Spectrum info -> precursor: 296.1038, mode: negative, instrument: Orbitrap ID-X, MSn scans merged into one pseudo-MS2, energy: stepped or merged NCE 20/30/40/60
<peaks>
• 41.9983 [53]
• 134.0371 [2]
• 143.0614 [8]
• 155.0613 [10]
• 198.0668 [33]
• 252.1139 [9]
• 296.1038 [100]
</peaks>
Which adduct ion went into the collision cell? [M-H]-. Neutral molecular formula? C16H15N3O3. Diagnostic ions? 41.9983 = cyanate. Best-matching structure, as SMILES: O=C(NCC1(C(=O)O)CC1)c1ccc(-c2ccccn2)nc1.
